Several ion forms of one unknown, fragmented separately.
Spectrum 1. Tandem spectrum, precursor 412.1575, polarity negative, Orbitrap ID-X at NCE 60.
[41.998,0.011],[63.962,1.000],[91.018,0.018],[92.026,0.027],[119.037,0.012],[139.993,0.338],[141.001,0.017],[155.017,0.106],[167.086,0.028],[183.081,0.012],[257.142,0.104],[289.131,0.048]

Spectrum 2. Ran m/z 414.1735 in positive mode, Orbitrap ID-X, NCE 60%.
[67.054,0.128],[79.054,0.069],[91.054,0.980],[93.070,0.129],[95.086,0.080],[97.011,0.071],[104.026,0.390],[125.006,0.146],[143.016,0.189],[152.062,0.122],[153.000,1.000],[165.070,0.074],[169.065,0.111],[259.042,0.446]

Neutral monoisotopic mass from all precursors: 413.1648 from 412.1575 as [M-H]-; 413.1662 from 414.1735 as [M+H]+.
Question: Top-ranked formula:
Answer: C23H27NO4S
Question: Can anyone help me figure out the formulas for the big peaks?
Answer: from the [M+H]+ precursor, 259.042 C14H11O3S+, 153.000 C7H5O2S+, 143.016 C6H7O2S+, 104.026 C7H4O+, 91.054 C7H7+
Question: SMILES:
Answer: CC1(CNC(=O)c2cccc(S(=O)(=O)Cc3ccccc3)c2)CCOC1C1CC1
